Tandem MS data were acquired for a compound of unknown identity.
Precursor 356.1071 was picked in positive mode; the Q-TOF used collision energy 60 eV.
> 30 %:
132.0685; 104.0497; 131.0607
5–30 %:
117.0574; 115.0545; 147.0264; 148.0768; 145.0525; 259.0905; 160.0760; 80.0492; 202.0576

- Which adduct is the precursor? [M+H]+
- What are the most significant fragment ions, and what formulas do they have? 132.0685 C8H8N2+, 131.0607 C8H7N2+, 117.0574 C8H7N+
- Going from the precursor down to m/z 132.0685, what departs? C10H10NO3S
- Candidate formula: C18H17N3O3S
- Rings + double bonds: 12
- Annotation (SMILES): CC1(C)C(=O)Nc2ccc(S(=O)(=O)Nc3cccc4cc[nH]c34)cc21
